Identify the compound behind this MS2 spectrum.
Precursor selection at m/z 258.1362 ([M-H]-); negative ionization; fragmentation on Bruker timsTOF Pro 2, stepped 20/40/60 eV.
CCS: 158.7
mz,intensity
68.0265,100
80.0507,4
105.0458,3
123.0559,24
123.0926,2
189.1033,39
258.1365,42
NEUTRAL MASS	259.1433
FORMULA	C13H17N5O
RDBE	8
GROUPS	amide; pyrrolidine
SMILES	n1nccn1CC1CCCN1C(=O)c1[nH]ccc1C
